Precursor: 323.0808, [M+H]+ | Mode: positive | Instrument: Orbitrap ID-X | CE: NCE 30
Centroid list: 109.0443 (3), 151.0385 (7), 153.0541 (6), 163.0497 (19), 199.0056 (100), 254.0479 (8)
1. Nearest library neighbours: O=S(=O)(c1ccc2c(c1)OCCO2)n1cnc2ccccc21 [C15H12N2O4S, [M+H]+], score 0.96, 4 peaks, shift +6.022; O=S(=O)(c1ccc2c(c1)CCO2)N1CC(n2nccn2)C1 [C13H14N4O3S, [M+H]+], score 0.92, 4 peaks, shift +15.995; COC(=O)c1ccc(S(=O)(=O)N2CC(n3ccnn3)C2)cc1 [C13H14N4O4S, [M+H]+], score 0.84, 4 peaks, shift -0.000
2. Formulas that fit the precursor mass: C13H14N4O4S (-0.2 ppm), C12H22Cl2F2OS (-0.4 ppm), C16H10F4N2O (+1.9 ppm), C8H17F2N2O7P (-1.9 ppm), C10H21ClFO6P (-4.1 ppm); 43 CHNOPSFCl formulas within 5 ppm
3. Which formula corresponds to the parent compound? C13H14N4O4S
4. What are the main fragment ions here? 254.0479 C11H12NO4S+; 199.0056 C8H7O4S+
5. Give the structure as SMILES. O=S(=O)(c1ccc2c(c1)OCCO2)N1CC(n2ccnn2)C1
